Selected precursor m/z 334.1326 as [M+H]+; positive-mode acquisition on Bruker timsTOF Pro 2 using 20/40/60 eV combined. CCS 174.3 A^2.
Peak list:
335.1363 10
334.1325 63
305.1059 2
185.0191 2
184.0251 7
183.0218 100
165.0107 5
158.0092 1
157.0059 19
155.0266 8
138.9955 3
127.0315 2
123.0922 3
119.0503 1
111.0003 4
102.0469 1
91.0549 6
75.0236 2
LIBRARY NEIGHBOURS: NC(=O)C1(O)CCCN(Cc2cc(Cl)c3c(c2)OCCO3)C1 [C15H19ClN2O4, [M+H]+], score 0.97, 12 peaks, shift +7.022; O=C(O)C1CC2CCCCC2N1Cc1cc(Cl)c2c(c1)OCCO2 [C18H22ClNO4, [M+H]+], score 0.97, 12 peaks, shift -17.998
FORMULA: C17H20ClN3O2
RDBE: 9
SMILES: Clc1cc(CNCC2CCCn3ccnc32)cc2c1OCCO2
